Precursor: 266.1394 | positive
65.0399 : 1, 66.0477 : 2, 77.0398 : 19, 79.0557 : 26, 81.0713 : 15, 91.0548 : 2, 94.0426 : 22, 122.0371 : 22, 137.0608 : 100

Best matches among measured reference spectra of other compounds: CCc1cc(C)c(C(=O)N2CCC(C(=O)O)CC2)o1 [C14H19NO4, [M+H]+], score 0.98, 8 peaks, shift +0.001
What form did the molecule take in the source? [M+H]+
Formula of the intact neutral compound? C14H19NO4
Any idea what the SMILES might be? C1CC(C)(C(=O)O)CN1C(=O)c1oc(CC)cc1C
Putative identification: 1-(5-ethyl-3-methylfuran-2-carbonyl)-3-methylpyrrolidine-3-carboxylic acid
Instrument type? Bruker timsTOF Pro 2
Collision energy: 60 eV
CCS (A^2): 161.1
